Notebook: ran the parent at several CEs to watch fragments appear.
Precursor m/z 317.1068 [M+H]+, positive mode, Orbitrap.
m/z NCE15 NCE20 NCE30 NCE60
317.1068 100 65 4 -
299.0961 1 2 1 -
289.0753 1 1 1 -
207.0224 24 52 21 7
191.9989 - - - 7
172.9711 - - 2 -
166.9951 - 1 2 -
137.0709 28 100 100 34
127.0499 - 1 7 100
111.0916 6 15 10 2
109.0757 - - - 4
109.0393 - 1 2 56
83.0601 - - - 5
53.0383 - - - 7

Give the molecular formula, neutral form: C15H16N4O2S
Predicted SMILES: CCn1nc(C)cc1C(=O)Nc1nc2ccc(OC)cc2s1
